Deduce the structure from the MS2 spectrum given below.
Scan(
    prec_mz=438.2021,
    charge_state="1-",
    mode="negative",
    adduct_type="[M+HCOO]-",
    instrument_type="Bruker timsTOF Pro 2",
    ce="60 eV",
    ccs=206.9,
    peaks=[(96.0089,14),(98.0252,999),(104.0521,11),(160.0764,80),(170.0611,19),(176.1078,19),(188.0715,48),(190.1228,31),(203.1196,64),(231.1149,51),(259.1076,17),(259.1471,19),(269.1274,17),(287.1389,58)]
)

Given [M+HCOO]-, one obtains M = 438.2021 - 44.9982 = 393.2039 Da.
Accurate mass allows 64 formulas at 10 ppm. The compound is C23H27N3O3 (-3.4 ppm, 12 rings plus double bonds).
Taking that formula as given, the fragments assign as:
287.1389 C16H19N2O3-, loss of C8H9NO2
231.1149 C13H15N2O2-, loss of C11H13NO3
203.1196 C12H15N2O-, loss of C12H13NO4
190.1228 C12H16NO-, loss of C12H12N2O4
188.0715 C11H10NO2-, loss of C13H18N2O3
160.0764 C10H10NO-, loss of C14H18N2O4
98.0252 C4H4NO2-, loss of C20H24N2O3
Fragment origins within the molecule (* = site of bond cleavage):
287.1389 *C(=O)CC(*)C(=O)NCc1cccc(C(=O)NC(C)CC)c1
231.1149 *C(=O)NCc1cccc(C(=O)NC(C)CC)c1
203.1196 *NCc1cccc(C(=O)NC(C)CC)c1
190.1228 *Cc1cccc(C(=O)NC(C)CC)c1
These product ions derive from C1(=O)CC(C(=O)NCc2cccc(C(=O)NC(C)CC)c2)CN1c1ccccc1, molecular formula C23H27N3O3.
